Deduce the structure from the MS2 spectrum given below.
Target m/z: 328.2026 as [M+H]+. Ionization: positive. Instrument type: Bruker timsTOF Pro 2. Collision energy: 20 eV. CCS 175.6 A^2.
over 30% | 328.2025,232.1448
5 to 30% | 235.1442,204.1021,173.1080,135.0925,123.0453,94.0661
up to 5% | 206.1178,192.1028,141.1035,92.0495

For [M+H]+ the neutral molecule weighs 328.2026 - 1.0073 = 327.1953.
27 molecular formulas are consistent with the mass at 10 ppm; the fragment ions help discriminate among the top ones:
C12H25N9S -0.1 ppm, 99%
C19H25N3O2 +2.0 ppm, 100%
C12H22FN9O +6.7 ppm, 93%
Assigning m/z 141.1035 as C7H13N2O+ works for C19H25N3O2; the same peak has no subformula in C12H25N9S.
Scoring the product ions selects C19H25N3O2 (mass error +2.0 ppm, RDBE 9).
Fragment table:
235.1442 C13H19N2O2+, loss of C6H7N
232.1448 C13H18N3O+, loss of C6H8O
173.1080 C11H13N2+, loss of C8H13NO2
135.0925 C8H11N2+, loss of C11H15NO2
123.0453 C7H7O2+, loss of C12H19N3
Likely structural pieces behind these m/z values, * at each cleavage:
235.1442 *N(C)CC1CCN(C(=O)c2oc(C)cc2C)C1
232.1448 *C(=O)N1CCC(CN(C)Cc2cccnc2)C1
135.0925 *CN(C)Cc1cccnc1
123.0453 *C(=O)c1oc(C)cc1C
Hence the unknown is Cc1cc(C)c(C(=O)N2CCC(CN(C)Cc3cccnc3)C2)o1, corresponding to C19H25N3O2.
